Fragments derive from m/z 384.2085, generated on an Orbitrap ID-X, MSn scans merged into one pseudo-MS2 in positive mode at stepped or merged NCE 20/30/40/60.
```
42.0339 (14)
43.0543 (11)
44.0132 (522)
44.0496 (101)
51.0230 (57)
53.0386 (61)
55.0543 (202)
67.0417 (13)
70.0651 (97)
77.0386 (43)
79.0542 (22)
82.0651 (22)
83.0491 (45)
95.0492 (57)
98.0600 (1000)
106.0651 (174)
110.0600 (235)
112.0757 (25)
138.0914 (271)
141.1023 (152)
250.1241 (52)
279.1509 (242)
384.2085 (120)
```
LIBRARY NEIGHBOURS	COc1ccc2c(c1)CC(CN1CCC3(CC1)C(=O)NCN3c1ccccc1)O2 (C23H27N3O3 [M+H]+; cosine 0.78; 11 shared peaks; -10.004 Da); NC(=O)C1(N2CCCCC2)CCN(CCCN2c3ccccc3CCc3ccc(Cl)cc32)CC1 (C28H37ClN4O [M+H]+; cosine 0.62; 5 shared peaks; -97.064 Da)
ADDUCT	[M+H]+
FORMULA	C22H26FN3O2
FRAGMENTS	279.1509 C15H20FN2O2+, 138.0914 C8H12NO+, 110.0600 C6H8NO+, 98.0600 C5H8NO+, 44.0132 CH2NO+
CLASS	Organoheterocyclic compounds > Azaspirodecane derivatives
NP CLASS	Alkaloids; Tryptophan alkaloids; Carboline alkaloids
SMILES	O=C1NCN(c2ccccc2)C12CCN(CCCOc1ccc(F)cc1)CC2
NAME	Spiramide
REPORTED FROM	Spiraea japonica
